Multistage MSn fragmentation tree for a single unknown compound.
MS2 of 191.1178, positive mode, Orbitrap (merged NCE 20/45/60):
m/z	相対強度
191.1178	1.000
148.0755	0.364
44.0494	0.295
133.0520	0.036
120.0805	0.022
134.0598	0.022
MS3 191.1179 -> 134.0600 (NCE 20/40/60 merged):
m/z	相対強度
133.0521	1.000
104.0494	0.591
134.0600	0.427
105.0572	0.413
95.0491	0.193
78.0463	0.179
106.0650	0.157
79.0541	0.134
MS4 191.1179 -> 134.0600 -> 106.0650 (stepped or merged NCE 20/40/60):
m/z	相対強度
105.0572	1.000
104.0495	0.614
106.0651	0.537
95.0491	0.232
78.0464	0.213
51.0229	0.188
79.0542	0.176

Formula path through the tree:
C11H15N2O+ -(C3H7N)-> C8H8NO+ -(CO)-> C7H8N+
Adduct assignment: [M+H]+. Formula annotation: C11H14N2O. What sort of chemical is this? Cytisine and derivatives. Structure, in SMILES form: O=c1cccc2n1CC1CNCC2C1. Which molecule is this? Cytisine.
